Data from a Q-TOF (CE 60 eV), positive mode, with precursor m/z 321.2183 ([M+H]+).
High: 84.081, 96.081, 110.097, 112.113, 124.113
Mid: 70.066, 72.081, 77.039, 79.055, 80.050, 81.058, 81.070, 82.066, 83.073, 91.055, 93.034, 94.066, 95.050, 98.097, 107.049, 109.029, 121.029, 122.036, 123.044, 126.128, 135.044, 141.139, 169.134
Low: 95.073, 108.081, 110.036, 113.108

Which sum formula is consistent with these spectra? C18H28N2O3. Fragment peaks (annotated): 110.097 C7H12N+, 96.081 C6H10N+, 84.081 C5H10N+. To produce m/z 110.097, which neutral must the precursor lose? C11H17NO3. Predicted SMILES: CCOc1ccccc1OCC(=O)NCC1CCCN(CC)C1.
